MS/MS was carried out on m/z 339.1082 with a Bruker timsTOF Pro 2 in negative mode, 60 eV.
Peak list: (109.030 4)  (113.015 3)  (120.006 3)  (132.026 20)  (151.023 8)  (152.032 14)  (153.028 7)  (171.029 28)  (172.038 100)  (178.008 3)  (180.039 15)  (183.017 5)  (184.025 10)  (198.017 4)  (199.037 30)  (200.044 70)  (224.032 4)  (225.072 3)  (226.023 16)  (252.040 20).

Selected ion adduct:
[M-H]-
Assign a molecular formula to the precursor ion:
C15H14F3N4O2-
Which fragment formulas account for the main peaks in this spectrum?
252.040 C11H5F3N3O-, 226.023 C9H3F3N3O-, 200.044 C8H5F3N3-, 184.025 C8H3F3N2-, 183.017 C8H2F3N2-, 152.032 C8H4F2N-, 109.030 C6H5O2-
Which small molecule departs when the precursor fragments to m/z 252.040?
C4H9NO
Neutral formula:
C15H15F3N4O2
What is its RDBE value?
9
Output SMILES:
CN1CCC(C(=O)Nc2cc(C(F)(F)F)c3cn[nH]c3c2)CC1=O
Can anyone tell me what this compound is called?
1-methyl-2-oxo-N-[4-(trifluoromethyl)-1H-indazol-6-yl]piperidine-4-carboxamide
